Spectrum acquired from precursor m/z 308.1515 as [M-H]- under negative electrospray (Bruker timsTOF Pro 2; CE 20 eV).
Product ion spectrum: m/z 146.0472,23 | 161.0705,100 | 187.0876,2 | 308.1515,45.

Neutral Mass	309.1590
Formula	C17H19N5O
Rdbe	11
Smiles	CCNc1cnc(-c2noc(CCc3ccccc3C)n2)cn1
